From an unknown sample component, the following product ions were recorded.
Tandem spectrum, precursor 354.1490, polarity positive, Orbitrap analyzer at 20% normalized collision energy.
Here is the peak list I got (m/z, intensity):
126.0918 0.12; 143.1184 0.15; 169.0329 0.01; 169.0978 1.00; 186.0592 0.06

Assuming [M+H]+, subtracting the adduct gives 354.1490 - 1.0073 = 353.1417 Da for the neutral.
Searched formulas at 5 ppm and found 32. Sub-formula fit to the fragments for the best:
C15H21FN5O2P +0.1 ppm, 100%
C13H24FN3O5S -1.0 ppm, 100%
C14H17F2N7O2 +1.5 ppm, 100%
C16H23N3O4S +2.3 ppm, 100%
Both C16H23N3O4S and C14H17F2N7O2 account for the product ions equally. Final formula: C16H23N3O4S (+2.3 ppm, RDBE 7).
My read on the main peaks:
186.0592 C8H12NO2S+, loss of C8H12N2O2
169.0978 C8H13N2O2+, loss of C8H11NO2S
143.1184 C7H15N2O+, loss of C9H9NO3S
126.0918 C7H12NO+, loss of C9H12N2O3S
Portions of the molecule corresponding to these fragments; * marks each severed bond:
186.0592 *NCc1ccc(S(C)(=O)=O)cc1
169.0978 *C(=O)NC(C)CN1CCCC1=O
143.1184 *NC(C)CN1CCCC1=O
126.0918 *C(C)CN1CCCC1=O
The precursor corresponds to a C16H23N3O4S species with structure CC(CN1CCCC1=O)NC(=O)NCc1ccc(S(C)(=O)=O)cc1.
